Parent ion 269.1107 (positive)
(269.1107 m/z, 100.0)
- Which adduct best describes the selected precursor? [M+H]+
- exact_mass_neutral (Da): 268.1034
- Formulas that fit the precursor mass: C16H16N2S (0.0 ppm), C11H19F2O3P (-2.1 ppm), C8H20N4O2S2 (+2.4 ppm), C13H17FN2OS (-4.2 ppm); 11 CHNOPSFCl formulas within 5 ppm
- Identify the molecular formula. C16H16N2S
- MS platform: Orbitrap ID-X
- Which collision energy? NCE 20
